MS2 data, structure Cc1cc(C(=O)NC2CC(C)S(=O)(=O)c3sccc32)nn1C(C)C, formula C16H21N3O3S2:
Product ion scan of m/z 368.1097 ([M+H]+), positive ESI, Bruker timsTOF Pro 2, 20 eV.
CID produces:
high (> 30 %): 168.114; 151.088. mid (5–30 %): 368.110; 137.043; 136.035. low (≤ 5 %): 201.005; 156.978; 109.040; 126.067.
CCS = 185.3
